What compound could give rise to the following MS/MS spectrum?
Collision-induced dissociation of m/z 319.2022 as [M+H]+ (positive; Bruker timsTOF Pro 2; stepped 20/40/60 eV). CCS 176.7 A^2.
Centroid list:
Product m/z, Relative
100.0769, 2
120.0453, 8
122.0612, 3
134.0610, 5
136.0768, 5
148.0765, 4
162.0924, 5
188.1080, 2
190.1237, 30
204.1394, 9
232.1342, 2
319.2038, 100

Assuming [M+H]+, subtracting the adduct gives 319.2022 - 1.0073 = 318.1949 Da for the neutral.
17 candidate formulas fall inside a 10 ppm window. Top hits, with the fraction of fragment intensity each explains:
C11H26N8OS -0.3 ppm, 14%
C18H26N2O3 +1.8 ppm, 100%
C12H27N6O2P +5.1 ppm, 29%
C11H23FN8O2 +6.7 ppm, 71%
C16H25F3N2O +9.5 ppm, 14%
Of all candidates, C18H26N2O3 explains the product ions best (+1.8 ppm, RDBE 7).
Explaining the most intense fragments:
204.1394 C13H18NO+, loss of C5H9NO2
190.1237 C12H16NO+, loss of C6H11NO2
162.0924 C10H12NO+, loss of C8H15NO2
148.0765 C9H10NO+, loss of C9H17NO2
136.0768 C8H10NO+, loss of C10H17NO2
134.0610 C8H8NO+, loss of C10H19NO2
120.0453 C7H6NO+, loss of C11H21NO2
Proposed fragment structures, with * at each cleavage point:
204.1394 *COc1ccccc1N1CCCC(C)C1
190.1237 *Oc1ccccc1N1CCCC(C)C1
The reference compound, CC1CCCN(c2ccccc2OCC(=O)N2CCOCC2)C1, has the formula C18H26N2O3.
